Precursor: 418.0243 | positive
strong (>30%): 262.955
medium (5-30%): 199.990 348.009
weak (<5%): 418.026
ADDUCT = [M+H]+
FORMULA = C16H11ClF3N3O3S
FRAGMENTS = 348.009 C14H10ClF3NO2S+; 262.955 C10H3ClF3OS+
RDBE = 11
GROUPS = amide; benzene ring; morpholine; thiophene; trifluoromethyl; aryl chloride
NAME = 4-[3-chloro-6-(trifluoromethyl)-1-benzothiophene-2-carbonyl]-3-(1,2,4-oxadiazol-3-yl)morpholine
SMILES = FC(F)(F)c1ccc2c(Cl)c(C(=O)N3CCOCC3c3ncon3)sc2c1
INSTRUMENT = Bruker timsTOF Pro 2
COLLISION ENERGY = 20/40/60 eV combined
CCS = 267.1
